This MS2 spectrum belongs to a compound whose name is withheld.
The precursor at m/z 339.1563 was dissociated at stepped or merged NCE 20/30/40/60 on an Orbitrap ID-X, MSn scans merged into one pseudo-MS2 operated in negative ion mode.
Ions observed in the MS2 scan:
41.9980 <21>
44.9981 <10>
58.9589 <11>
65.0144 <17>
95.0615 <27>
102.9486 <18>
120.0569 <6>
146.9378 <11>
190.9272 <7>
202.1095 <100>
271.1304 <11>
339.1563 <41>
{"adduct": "[M-H]-", "formula": "C17H20N6O2", "smiles": "Cc1cc(C)n(-c2cc(NCCNC(=O)c3ccco3)nc(C)n2)n1"}
